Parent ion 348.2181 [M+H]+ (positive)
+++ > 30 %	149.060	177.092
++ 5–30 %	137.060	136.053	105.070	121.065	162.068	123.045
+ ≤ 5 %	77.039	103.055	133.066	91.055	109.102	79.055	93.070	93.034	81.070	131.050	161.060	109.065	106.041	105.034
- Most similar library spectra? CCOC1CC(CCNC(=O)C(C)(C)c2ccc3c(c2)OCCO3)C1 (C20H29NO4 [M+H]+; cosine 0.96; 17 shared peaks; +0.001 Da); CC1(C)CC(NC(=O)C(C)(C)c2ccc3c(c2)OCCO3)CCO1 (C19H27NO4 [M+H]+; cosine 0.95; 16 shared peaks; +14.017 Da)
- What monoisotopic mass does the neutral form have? 347.2097
- Which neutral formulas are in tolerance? C17H30FNO5 (+0.1 ppm), C18H34FNS2 (-2.4 ppm), C20H29NO4 (+3.4 ppm), C10H28ClF2N9 (-4.6 ppm), C15H30ClN5O2 (+5.8 ppm); 21 CHNOPSFCl formulas within 10 ppm
- Give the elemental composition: C20H29NO4
- Loss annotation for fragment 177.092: C9H17NO2
- Any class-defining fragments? 77.039 = phenyl
- Structure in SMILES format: CC1(C)CC(NC(=O)C(C)(C)c2ccc3c(c2)OCCO3)C(C)(C)O1
- Instrument: Bruker timsTOF Pro 2
- CE: 60 eV
- CCS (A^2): 185.2
